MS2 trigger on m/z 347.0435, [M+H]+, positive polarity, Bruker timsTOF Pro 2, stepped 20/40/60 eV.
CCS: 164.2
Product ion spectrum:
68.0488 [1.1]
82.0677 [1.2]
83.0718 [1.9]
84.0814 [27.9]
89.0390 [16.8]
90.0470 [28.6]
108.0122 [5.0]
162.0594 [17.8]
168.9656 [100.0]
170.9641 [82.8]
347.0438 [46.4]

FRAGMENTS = 168.9656 C7H6Br+; 162.0594 C6H12NO2S+; 108.0122 C2H6NO2S+; 90.0470 C7H6+; 89.0390 C7H5+; 84.0814 C5H10N+
FORMULA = C13H19BrN2O2S
RDBE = 5
SMILES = CS(=O)(=O)N1CCC(NCc2ccccc2Br)CC1
NAME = N-[(2-bromophenyl)methyl]-1-methanesulfonylpiperidin-4-amine
